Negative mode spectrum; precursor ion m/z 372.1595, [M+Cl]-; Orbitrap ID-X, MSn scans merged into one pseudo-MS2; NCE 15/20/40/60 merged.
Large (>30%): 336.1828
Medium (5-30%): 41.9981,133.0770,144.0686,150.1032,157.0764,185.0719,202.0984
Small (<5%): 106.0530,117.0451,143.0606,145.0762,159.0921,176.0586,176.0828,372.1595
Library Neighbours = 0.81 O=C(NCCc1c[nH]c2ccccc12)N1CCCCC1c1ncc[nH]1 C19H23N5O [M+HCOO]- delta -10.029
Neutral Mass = 337.1903
Candidate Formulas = C15H28FNO6 (+0.1 ppm), C19H23N5O (-0.5 ppm), C19H31NS2 (+0.9 ppm), C14H23F4N5 (+3.4 ppm); 11 CHNOPSFCl formulas within 5 ppm
Formula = C19H23N5O
Fragments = 336.1828 C19H22N5O-, 202.0984 C11H12N3O-, 185.0719 C11H9N2O-, 157.0764 C10H9N2-, 150.1032 C8H12N3-, 144.0686 C9H8N2-, 133.0770 C8H9N2-, 41.9981 CNO-
Smiles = CCc1nc2ccccc2n1CC(=O)N1CCCCC1c1ncc[nH]1
